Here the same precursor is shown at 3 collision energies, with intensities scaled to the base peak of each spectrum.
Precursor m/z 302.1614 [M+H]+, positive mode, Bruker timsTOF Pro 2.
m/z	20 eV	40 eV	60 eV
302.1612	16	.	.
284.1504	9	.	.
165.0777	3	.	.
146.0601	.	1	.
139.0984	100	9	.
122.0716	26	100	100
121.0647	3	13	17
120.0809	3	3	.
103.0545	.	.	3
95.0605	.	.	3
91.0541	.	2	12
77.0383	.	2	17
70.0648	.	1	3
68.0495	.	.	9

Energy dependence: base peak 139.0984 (C6H11N4+) at low CE -> 122.0716 (C6H8N3+) at high CE.
Fragments	139.0984 C6H11N4+; 122.0716 C6H8N3+; 121.0647 C8H9O+; 91.0541 C7H7+; 77.0383 C6H5+
Formula	C15H19N5O2
Smiles	O=C(NCc1cccc(CO)c1)NC1CCCn2ncnc21
